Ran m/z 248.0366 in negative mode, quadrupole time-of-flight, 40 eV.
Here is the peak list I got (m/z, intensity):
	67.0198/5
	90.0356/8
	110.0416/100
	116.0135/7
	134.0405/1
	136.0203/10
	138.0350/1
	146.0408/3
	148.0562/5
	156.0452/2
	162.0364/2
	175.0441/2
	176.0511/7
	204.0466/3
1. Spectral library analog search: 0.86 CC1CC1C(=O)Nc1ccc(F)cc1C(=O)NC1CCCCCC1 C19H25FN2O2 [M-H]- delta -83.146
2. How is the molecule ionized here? [M-H]-
3. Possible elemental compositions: C12H8FNO4 (+0.6 ppm), C10H10F3NOS (+1.4 ppm), C7H9ClFN5O2 (+4.0 ppm); 26 CHNOPSFCl formulas within 10 ppm
4. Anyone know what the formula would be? C12H8FNO4
5. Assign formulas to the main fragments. 176.0511 C10H7FNO-, 136.0203 C7H3FNO-, 116.0135 C7H2NO-, 110.0416 C6H5FN-
6. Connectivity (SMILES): O=C(Nc1cc(F)ccc1C(=O)O)c1ccoc1
7. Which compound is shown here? 4-fluoro-2-(furan-3-amido)benzoic acid
